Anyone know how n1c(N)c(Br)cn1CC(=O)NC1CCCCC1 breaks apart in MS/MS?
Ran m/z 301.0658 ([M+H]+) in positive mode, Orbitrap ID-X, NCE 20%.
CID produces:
major, over 30%: 301.066 / 218.988 / 173.966 | moderate, 5 to 30%: 200.977 / 83.085 | minor, up to 5%: 161.966 / 55.054
